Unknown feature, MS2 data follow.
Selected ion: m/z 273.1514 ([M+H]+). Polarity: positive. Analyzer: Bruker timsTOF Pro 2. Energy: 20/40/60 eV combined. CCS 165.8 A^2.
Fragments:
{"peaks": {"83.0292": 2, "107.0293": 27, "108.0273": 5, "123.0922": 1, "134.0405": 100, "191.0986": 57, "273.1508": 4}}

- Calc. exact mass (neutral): 272.1437
- What's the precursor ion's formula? C15H18FN4+
- Determine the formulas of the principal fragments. 191.0986 C11H12FN2+, 134.0405 C8H5FN+, 107.0293 C7H4F+
- Composition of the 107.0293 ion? C7H4F+
- Mass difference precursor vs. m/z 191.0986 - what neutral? C4H6N2
- Which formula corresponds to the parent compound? C15H17FN4
- Determine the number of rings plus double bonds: 9
- Which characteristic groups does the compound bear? secondary amine; nitrile; benzene ring; pyrazole; aryl fluoride
- Structure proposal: Cc1cnn(CC(C)NCc2cc(C#N)ccc2F)c1
